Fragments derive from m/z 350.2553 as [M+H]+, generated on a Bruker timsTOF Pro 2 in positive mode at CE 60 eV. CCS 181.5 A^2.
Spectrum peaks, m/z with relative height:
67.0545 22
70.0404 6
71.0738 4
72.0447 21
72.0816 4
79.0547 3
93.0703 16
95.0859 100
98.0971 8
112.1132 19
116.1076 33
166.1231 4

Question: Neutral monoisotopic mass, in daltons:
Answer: 349.2478
Question: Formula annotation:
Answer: C18H31N5O2
Question: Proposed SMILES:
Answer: C1(CNC(=O)CCn2cncn2)(N2CCOC(C)(C)C2)CCCCC1
